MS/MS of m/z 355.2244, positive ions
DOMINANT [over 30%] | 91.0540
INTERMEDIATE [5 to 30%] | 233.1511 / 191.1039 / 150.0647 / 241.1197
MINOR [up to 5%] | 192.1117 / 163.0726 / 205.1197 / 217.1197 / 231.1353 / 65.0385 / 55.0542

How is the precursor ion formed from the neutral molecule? [M+H]+
Which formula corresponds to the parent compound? C19H26N6O
Fragment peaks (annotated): 233.1511 C11H17N6+; 191.1039 C8H11N6+; 91.0540 C7H7+
Marker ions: 91.0540 = benzyl/tropylium
Class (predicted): Imidazopyrimidines / Purines and purine derivatives
Biosynthetic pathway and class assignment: Alkaloids; Pseudoalkaloids
Compound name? roscovitine
Assigned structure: N(Cc1ccccc1)c1nc(NC(CC)CO)nc2c1ncn2C(C)C
Has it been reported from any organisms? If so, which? Ophioparma ventosa
MS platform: Orbitrap ID-X
Energy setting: NCE 60%
